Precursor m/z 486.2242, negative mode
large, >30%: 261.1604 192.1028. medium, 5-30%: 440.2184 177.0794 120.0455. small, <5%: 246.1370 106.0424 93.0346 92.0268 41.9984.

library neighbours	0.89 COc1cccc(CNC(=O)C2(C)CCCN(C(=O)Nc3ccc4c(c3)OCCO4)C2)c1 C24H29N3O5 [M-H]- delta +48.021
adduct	[M+HCOO]-
formula	C24H31N3O5
neutral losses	CH2O2 (formic acid from the adduct) to 440.2184
diagnostic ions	41.9984 = cyanate
rdbe	11
groups	amide; methoxy; urea; benzene ring; piperidine
name	N1-(3,5-DIMETHOXYPHENYL)-N3-[(3-METHOXYPHENYL)METHYL]-3-METHYLPIPERIDINE-1,3-DICARBOXAMIDE
smiles	c1cc(CNC(=O)C2(C)CCCN(C(=O)Nc3cc(OC)cc(OC)c3)C2)cc(OC)c1
instrument	Orbitrap ID-X, MSn scans merged into one pseudo-MS2
collision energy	merged NCE 15/20/40/60
